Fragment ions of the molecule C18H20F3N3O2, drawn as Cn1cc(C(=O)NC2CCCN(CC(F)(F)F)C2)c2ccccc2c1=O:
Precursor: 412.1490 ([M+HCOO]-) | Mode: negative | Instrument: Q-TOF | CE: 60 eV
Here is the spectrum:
peak 130.0656 100 <C9H8N->, peak 158.0610 96 <C10H8NO->, peak 101.0397 83, peak 157.0530 18 <C10H7NO->, peak 346.1358 7 <C18H18F2N3O2->,
peak 157.0596 6, peak 68.9955 4 <CF3->, peak 102.0364 4, peak 128.0510 3 <C9H6N->, peak 131.0750 3,
peak 159.0560 3 <C9H7N2O->, peak 306.1264 3
